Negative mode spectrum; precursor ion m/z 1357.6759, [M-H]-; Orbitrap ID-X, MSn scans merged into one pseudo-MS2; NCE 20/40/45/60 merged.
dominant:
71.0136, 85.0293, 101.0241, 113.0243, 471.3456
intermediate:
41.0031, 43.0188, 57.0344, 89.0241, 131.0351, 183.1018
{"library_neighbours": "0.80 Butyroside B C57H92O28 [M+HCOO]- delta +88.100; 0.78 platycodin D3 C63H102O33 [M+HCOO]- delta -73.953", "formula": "C67H106O28", "precursor_ion": "C67H105O28-", "diagnostic_ions": "113.0243 = hexuronic-acid or hexose ring fragment", "class": "Lipids and lipid-like molecules > Prenol lipids > Terpene glycosides", "groups": "carboxylic acid; ester; alcohol; glycoside", "smiles": "C=CC(C)(O)CCC=C(C)C(=O)OC1CC2(C(=O)O)CCC3(C)C(=CCC4C5(C)CCC(OC6OC(COC7OCC(O)C(O)C7O)C(O)C(OC7OCC(O)C(O)C7O)C6OC6OC(CO)C(O)C(O)C6OC6OCC(O)C(O)C6O)C(C)(C)C5CCC43C)C2CC1(C)C"}
